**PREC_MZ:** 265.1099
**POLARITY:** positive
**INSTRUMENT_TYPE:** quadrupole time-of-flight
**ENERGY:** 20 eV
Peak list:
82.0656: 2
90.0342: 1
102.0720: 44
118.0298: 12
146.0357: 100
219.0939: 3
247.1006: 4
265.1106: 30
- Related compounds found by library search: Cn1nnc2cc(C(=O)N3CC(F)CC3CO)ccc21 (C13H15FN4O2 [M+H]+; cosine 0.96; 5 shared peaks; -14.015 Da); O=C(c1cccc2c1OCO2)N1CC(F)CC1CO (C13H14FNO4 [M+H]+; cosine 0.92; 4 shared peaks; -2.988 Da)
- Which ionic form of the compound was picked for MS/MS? [M+H]+
- Formula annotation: C12H13FN4O2
- Top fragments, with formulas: 247.1006 C12H12FN4O+, 102.0720 C5H9FN+
- Functional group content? amide; alcohol; benzene ring; pyrrolidine
- Translate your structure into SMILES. O=C(c1ccc2[nH]nnc2c1)N1CC(F)CC1CO
